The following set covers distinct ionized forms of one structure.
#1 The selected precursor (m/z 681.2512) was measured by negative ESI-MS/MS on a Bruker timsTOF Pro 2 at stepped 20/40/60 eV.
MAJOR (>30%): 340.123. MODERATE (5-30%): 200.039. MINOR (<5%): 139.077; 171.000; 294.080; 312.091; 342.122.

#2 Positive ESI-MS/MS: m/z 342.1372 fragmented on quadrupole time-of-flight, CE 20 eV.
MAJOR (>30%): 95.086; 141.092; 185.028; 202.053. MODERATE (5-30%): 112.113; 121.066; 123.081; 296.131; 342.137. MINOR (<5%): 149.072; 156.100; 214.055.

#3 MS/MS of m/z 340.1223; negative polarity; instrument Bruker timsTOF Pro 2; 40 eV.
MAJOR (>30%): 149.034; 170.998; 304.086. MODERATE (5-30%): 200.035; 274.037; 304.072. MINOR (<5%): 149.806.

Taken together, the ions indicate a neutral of 341.1292 from 681.2512 as [2M-H]-, 341.1299 from 342.1372 as [M+H]+, 341.1296 from 340.1223 as [M-H]-.
Composition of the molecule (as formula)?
C16H23NO5S
Assign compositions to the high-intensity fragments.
from the [2M-H]- precursor, 340.123 C16H22NO5S-; 312.091 C14H18NO5S-; 294.080 C14H16NO4S-; 200.039 C8H10NO3S-
Identify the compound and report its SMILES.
c1ccc(OCC)cc1S(=O)(=O)NCC1CCC(C(=O)O)CC1
